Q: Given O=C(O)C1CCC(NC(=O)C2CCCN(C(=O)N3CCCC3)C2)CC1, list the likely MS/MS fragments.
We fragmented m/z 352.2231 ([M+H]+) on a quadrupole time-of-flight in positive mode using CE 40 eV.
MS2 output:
│ m/e │ Height │
│ 81.0705 │ 29 │
│ 84.0811 │ 71 │
│ 94.0657 │ 7 │
│ 98.0604 │ 81 │
│ 109.0650 │ 12 │
│ 110.0603 │ 7 │
│ 111.0923 │ 30 │
│ 112.0763 │ 74 │
│ 126.0918 │ 81 │
│ 127.0759 │ 9 │
│ 128.0712 │ 7 │
│ 137.0718 │ 18 │
│ 138.0920 │ 10 │
│ 155.0822 │ 47 │
│ 181.1344 │ 22 │
│ 208.1413 │ 5 │
│ 209.1295 │ 100 │
│ 237.1608 │ 9 │
│ 263.1401 │ 49 │
│ 281.1510 │ 6 │
